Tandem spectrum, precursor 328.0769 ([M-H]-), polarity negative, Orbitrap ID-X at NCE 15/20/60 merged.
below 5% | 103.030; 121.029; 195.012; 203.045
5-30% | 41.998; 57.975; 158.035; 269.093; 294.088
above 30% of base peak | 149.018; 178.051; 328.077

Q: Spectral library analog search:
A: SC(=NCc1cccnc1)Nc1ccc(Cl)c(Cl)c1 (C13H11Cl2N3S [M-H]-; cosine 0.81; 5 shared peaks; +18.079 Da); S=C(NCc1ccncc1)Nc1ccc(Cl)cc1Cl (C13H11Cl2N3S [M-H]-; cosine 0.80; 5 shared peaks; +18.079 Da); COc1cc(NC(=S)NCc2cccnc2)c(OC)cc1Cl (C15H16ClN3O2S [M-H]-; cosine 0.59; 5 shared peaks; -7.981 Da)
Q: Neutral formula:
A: C16H15N3O3S
Q: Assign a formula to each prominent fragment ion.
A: 178.051 C9H8NO3-; 149.018 C7H5N2S-; 57.975 CNS-
Q: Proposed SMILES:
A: COC(=O)c1cccc(C(=O)NC(=S)NCc2cccnc2)c1
Q: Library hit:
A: methyl 3-{[(pyridin-3-ylmethyl)carbamothioyl]carbamoyl}benzoate
